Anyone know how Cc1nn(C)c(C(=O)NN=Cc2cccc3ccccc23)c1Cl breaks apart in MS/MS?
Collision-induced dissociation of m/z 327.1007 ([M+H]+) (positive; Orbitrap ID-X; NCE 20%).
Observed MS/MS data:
mz,intensity,formula
131.0371,51,C5H8ClN2+
154.0651,38,C11H8N+
157.0163,11,C6H6ClN2O+
174.0430,10,C6H9ClN3O+
197.0710,13,C12H9N2O+
199.0380,4,C7H8ClN4O+
218.0485,2,
327.1008,100,C17H16ClN4O+
